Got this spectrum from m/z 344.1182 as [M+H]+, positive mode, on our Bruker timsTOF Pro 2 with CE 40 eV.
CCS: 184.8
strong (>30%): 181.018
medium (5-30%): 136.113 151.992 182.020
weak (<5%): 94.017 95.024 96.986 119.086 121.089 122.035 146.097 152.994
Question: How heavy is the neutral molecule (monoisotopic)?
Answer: 343.1103
Question: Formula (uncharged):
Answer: C16H17N5O2S
Question: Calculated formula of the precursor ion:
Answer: C16H18N5O2S+
Question: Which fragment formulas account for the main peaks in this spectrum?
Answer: 181.018 C6H5N4OS+, 151.992 C5H2N3OS+, 136.113 C9H14N+
Question: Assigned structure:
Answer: Cc1cc(C)c(NC(=O)CNc2nnc(-c3ccon3)s2)c(C)c1
